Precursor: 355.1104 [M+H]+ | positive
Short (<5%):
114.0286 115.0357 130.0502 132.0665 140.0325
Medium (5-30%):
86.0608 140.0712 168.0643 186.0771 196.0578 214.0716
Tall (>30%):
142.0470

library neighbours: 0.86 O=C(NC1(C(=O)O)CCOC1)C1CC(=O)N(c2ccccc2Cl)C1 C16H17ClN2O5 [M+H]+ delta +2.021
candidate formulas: C18H20ClFO4 (-0.8 ppm), C16H16F2N2O5 (+1.1 ppm), C17H23O4PS (-6.6 ppm), C11H22F4N2O2S2 (-7.8 ppm), C8H19Cl2F3N8 (-8.6 ppm); 113 CHNOPSFCl formulas within 10 ppm
formula: C16H16F2N2O5
groups: carboxylic acid, amide, lactam, benzene ring, morpholine, aryl fluoride
smiles: O=C(O)C1CN(C(=O)C2CC(=O)N(c3cc(F)cc(F)c3)C2)CCO1
instrument: Bruker timsTOF Pro 2
collision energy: 40 eV
ccs: 178.4
